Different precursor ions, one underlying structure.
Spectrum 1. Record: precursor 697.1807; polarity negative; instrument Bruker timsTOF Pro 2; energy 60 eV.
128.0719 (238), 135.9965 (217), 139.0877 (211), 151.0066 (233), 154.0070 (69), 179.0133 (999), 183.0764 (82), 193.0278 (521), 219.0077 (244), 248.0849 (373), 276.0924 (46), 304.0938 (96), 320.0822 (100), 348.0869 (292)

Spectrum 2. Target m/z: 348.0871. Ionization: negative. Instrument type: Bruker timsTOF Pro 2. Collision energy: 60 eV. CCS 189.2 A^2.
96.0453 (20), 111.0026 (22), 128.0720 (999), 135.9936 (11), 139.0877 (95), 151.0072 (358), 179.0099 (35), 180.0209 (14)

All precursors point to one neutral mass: 349.0940 from 697.1807 as [2M-H]-, 349.0944 from 348.0871 as [M-H]-.
{"formula": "C15H16ClN5O3", "fragments": "from the [2M-H]- precursor, 348.0869 C15H15ClN5O3-, 219.0077 C9H4ClN4O-, 179.0133 C7H4ClN4-, 128.0719 C6H10NO2-", "smiles": "O=C(O)C1CCCN(C(=O)Cn2nnc(-c3ccc(Cl)cc3)n2)C1", "name": "1-{2-[5-(4-chlorophenyl)-2H-1,2,3,4-tetrazol-2-yl]acetyl}piperidine-3-carboxylic acid"}
